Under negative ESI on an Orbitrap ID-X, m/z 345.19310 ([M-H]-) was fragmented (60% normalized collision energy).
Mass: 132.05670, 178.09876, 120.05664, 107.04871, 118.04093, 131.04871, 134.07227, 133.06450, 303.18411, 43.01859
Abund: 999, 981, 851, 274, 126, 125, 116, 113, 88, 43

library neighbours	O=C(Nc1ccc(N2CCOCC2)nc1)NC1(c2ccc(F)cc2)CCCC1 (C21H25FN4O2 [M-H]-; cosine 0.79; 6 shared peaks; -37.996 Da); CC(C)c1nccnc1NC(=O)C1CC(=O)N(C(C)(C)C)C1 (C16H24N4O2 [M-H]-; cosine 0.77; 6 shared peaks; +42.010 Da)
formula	C18H26N4O3
smiles	CC(=O)NC1(C(=O)Nc2ccc(N3CCOCC3)cn2)CCCCC1
